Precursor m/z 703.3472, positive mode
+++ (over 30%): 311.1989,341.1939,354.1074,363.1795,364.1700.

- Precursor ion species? [2M+Na]+
- Formula: C20H24N2O3
- Instrument: Bruker timsTOF Pro 2
- CE: 40 eV
- CCS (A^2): 243.7
